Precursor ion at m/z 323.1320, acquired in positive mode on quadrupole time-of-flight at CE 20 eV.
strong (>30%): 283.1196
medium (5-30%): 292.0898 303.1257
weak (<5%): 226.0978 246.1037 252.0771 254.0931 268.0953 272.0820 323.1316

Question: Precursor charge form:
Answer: [M+H]+
Question: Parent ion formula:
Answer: C15H17F2N4O2+
Question: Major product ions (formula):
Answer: 303.1257 C15H16FN4O2+, 292.0898 C14H12F2N3O2+, 283.1196 C15H15N4O2+, 268.0953 C14H12N4O2+, 252.0771 C14H10N3O2+
Question: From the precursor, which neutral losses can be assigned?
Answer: FH (hydrogen fluoride) to 303.1257; CH5N (methylamine) to 292.0898
Question: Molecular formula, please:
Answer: C15H16F2N4O2
Question: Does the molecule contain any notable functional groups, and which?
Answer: amide, benzene ring, pyrazole
Question: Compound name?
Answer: 3-(difluoromethyl)-1-methyl-N-[2-methyl-5-(methylcarbamoyl)phenyl]-1H-pyrazole-4-carboxamide
Question: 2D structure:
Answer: CNC(=O)c1ccc(C)c(NC(=O)c2cn(C)nc2C(F)F)c1
